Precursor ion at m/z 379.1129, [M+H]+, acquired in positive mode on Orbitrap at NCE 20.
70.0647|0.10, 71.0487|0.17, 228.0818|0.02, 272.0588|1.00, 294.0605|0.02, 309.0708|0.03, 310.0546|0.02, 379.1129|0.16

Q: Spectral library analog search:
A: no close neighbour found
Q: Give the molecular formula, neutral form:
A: C18H19FN2O4S
Q: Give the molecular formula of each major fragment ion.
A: 309.0708 C14H14FN2O3S+, 71.0487 C4H7O+, 70.0647 C4H8N+
Q: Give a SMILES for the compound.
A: Cc1cc(NC(=O)c2cccc(S(=O)(=O)NC3CCOC3)c2)ccc1F
